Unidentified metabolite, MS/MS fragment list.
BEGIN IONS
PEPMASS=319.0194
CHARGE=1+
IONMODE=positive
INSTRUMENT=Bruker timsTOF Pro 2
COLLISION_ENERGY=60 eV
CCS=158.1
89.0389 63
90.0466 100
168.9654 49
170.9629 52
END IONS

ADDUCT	[M+H]+
FORMULA	C13H11BrN4O
GROUPS	benzene ring, pyrazole, pyrimidine, aryl bromide
SMILES	Cn1ncc2c(=O)n(Cc3ccccc3Br)cnc21
